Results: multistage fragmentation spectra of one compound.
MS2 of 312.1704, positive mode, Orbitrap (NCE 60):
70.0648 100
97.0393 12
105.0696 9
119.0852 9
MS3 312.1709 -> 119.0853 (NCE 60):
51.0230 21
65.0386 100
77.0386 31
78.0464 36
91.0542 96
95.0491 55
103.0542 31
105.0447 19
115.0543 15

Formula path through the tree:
C18H22N3O2+ -(C9H11N3O2)-> C9H11+
adduct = [M+H]+
formula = C18H21N3O2
smiles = Cc1cccc(CCC(=O)N2CCC(Oc3ncccn3)C2)c1
